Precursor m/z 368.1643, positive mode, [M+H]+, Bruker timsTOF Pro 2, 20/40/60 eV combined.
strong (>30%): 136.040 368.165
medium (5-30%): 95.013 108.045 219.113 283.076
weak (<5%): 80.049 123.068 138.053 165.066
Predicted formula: C17H25N3O4S
Elucidated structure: C(=O)(c1ccc(OC)nc1)N1CCCC(S(=O)(=O)NC2CCCC2)C1
Record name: N-cyclopentyl-1-(6-methoxypyridine-3-carbonyl)piperidine-3-sulfonamide
